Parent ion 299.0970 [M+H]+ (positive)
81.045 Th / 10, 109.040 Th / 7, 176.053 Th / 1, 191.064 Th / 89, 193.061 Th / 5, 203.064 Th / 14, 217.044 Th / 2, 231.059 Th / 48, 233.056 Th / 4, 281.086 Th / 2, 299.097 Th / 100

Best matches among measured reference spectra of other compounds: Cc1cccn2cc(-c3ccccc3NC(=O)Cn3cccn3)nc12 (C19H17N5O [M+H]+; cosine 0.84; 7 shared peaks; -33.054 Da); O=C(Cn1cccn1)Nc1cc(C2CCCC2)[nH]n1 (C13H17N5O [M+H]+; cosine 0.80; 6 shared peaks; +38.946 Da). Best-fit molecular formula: C15H14N4OS. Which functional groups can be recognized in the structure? amide, benzene ring, pyrazole, thiazole. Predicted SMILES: Cc1ccc(-c2csc(NC(=O)Cn3cccn3)n2)cc1. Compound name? N-[4-(4-methylphenyl)-1,3-thiazol-2-yl]-2-(1H-pyrazol-1-yl)acetamide. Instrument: Bruker timsTOF Pro 2. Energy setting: 20 eV. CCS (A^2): 169.4.
